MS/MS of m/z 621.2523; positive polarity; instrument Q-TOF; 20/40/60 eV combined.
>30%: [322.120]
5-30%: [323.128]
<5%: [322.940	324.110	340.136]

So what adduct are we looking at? [2M+Na]+. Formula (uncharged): C13H21N3O3S.
